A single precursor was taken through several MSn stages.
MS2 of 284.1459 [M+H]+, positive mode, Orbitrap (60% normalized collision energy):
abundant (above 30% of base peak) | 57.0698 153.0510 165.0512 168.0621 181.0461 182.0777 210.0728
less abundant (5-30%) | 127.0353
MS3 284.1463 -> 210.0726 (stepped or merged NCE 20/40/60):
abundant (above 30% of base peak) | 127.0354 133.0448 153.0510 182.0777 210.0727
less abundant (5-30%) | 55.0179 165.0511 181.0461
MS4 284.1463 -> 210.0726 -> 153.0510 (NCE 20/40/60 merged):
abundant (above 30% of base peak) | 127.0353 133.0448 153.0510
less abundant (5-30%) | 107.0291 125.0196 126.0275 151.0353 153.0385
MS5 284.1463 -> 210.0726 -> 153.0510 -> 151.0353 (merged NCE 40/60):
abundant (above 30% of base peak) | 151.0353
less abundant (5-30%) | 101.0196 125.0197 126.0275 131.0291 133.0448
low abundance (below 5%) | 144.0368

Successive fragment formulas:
C15H20F2NO2+ -(C4H10O)-> C11H10F2NO+ -(C2H3NO)-> C9H7F2+ -(H2)-> C9H5F2+
Question: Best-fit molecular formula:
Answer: C15H19F2NO2
Question: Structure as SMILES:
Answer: CC(C)(C)N1CC(C(=O)O)C(c2ccc(F)cc2F)C1
